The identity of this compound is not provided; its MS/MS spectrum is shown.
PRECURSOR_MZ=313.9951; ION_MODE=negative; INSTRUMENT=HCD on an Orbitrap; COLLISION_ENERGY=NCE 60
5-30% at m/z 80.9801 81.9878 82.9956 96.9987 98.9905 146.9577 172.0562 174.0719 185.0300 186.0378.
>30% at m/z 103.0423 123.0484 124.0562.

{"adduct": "[M-H]-", "formula": "C12H10FNO4S2", "smiles": "Cc1ccc(F)c(NS(=O)(=O)c2ccsc2)c1C(=O)O"}
